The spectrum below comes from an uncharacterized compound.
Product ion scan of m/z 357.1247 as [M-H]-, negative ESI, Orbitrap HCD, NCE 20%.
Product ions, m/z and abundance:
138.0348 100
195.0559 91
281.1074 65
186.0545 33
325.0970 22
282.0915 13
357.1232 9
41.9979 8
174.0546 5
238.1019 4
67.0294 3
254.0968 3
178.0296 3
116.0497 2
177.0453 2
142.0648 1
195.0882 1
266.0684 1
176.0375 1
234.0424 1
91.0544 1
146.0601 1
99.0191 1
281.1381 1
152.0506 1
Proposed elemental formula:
C19H19FN2O4
What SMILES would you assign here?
N(C(=O)CNC(=O)c1ccc(F)cc1)C(Cc1ccccc1)C(=O)OC
